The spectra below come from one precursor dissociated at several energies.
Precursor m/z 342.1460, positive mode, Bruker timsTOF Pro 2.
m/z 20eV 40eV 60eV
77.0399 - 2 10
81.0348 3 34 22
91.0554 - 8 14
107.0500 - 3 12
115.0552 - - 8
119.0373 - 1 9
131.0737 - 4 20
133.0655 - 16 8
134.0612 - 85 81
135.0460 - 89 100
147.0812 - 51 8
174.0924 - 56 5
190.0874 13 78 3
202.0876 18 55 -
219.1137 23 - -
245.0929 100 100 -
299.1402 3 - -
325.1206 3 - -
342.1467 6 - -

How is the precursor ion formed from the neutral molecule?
[M+H]+
Product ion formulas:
245.0929 C13H13N2O3+; 219.1137 C12H15N2O2+; 202.0876 C12H12NO2+; 190.0874 C11H12NO2+; 174.0924 C11H12NO+; 134.0612 C8H8NO+; 131.0737 C9H9N+; 107.0500 C7H7O+
What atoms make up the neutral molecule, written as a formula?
C18H19N3O4
Canonical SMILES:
c1ccoc1CNC(=O)NCCc1coc(-c2ccc(OC)cc2)n1
